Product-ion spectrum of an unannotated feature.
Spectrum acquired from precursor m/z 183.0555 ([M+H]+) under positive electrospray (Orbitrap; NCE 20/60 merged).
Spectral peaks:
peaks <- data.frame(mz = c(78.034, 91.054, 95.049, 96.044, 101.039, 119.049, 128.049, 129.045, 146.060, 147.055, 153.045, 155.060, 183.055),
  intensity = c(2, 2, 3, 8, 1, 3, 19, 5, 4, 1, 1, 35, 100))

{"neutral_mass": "182.0480", "precursor_ion": "C11H7N2O+", "fragments": "155.060 C10H7N2+", "neutral_losses": "CO (carbon monoxide) to 155.060", "formula": "C11H6N2O", "rdbe": "10", "class": "Carbonyl compounds", "groups": "ketone, pyridine", "name": "1,8-Diazafluoren-9-one", "smiles": "O=C1c2ncccc2-c2cccnc21"}
